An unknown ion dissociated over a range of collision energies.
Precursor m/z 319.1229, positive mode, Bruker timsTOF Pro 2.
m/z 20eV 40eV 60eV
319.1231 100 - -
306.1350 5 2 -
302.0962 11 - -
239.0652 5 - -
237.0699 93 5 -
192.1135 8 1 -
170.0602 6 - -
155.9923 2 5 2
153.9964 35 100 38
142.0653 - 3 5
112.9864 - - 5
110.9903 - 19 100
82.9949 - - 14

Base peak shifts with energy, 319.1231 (C15H19N4O2S+) first, then 110.9903 (C5H3OS+) at the top of the ramp.
Question: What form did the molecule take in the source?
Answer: [M+H]+
Question: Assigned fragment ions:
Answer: 302.0962 C15H16N3O2S+, 237.0699 C11H13N2O2S+, 153.9964 C6H4NO2S+, 110.9903 C5H3OS+, 82.9949 C4H3S+
Question: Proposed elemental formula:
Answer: C15H18N4O2S
Question: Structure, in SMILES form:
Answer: Cc1cnn(C2CCCN(C(=O)c3ccc(C(N)=O)s3)C2)c1
